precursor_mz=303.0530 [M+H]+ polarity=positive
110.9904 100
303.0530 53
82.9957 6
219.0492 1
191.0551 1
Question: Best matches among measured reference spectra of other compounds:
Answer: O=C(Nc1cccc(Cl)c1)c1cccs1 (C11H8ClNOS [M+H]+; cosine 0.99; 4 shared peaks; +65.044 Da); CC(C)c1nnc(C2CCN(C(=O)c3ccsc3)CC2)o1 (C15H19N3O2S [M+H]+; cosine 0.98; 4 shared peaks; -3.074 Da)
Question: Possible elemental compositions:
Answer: C11H9F3N4OS (+2.7 ppm), C11H12FN2O5P (-3.5 ppm), C7H16Cl2N6OS (-8.6 ppm); 62 CHNOPSFCl formulas within 10 ppm
Question: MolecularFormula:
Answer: C11H9F3N4OS
Question: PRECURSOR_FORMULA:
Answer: C11H10F3N4OS+
Question: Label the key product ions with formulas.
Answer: 110.9904 C5H3OS+
Question: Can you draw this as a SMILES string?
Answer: O=C(c1cccs1)N1CCn2c(nnc2C(F)(F)F)C1
Question: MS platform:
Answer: Bruker timsTOF Pro 2
Question: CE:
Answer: 20/40/60 eV combined
Question: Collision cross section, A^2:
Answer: 160.0
